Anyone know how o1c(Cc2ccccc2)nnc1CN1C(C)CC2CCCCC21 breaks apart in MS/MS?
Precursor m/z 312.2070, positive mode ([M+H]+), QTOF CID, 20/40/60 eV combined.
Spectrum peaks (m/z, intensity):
strong (>30%): 152.144 [C10H18N+]
medium (5-30%): 109.102 [C8H13+] 81.070 [C6H9+]
weak (<5%): 312.207 [C19H26N3O+] 67.054 [C5H7+]
Ion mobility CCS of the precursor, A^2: 178.5
